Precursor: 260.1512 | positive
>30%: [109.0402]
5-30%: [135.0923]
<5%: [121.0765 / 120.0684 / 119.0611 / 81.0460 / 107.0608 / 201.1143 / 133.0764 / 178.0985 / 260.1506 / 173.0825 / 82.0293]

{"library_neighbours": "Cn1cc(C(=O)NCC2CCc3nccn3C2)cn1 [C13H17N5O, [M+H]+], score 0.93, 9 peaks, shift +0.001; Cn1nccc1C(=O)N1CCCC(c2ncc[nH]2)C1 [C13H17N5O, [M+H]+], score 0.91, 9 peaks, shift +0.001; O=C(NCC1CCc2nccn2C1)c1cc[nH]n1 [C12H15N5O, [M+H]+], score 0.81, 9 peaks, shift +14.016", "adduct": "[M+H]+", "formula": "C13H17N5O", "groups": "amide, imidazole, pyrazole", "smiles": "Cn1cc(C(=O)NCC2CCn3ccnc3C2)cn1", "instrument": "Bruker timsTOF Pro 2", "collision_energy": "40 eV", "ccs": "161.1"}
